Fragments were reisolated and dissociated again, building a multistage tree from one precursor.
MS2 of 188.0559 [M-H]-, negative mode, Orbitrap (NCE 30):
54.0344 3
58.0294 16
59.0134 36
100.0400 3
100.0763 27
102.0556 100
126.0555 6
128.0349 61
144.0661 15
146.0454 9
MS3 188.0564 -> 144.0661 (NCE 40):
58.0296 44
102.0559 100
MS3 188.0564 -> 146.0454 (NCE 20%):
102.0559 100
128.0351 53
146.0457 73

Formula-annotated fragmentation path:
C7H10NO5- -(CO2)-> C6H10NO3-
C7H10NO5- -(C2H2O)-> C5H8NO4-
Give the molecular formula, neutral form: C7H11NO5
Proposed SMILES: N(C(C)=O)C(CCC(=O)O)C(=O)O
Any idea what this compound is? N-Acetyl-L-glutamic acid
